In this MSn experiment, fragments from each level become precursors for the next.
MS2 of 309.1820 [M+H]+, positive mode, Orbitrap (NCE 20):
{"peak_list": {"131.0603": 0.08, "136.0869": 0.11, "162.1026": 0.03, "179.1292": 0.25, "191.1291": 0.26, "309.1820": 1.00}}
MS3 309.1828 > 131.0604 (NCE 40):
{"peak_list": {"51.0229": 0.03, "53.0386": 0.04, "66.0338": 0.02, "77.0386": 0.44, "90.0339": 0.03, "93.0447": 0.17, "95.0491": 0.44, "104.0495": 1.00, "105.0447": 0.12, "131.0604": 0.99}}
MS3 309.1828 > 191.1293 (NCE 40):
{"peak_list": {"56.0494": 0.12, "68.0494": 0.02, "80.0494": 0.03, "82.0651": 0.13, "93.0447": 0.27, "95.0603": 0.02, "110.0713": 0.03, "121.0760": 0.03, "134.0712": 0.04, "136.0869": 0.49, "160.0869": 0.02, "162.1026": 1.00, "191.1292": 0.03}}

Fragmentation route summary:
C17H21N6+ -(C9H14N4)-> C8H7N2+
C17H21N6+ -(C7H6N2)-> C10H15N4+
formula: C17H20N6
smiles: Cc1nccc(N2CCN(Cc3nc4ccccc4[nH]3)CC2)n1
